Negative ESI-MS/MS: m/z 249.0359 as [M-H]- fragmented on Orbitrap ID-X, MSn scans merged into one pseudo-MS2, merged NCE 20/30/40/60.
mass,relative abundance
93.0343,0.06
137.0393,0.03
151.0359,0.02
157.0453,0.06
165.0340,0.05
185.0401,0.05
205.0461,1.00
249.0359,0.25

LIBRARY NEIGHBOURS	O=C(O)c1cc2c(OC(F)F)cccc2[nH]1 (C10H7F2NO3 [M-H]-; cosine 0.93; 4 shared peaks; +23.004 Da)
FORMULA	C13H8F2O3
FRAGMENTS	205.0461 C12H7F2O-, 157.0453 C11H6F-, 93.0343 C6H5O-
NEUTRAL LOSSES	CO2 (carbon dioxide) to 205.0461
CLASS	Benzene and substituted derivatives / Biphenyls and derivatives
SMILES	O=C(O)c1cc(-c2ccc(F)cc2F)ccc1O
NAME	diflunisal
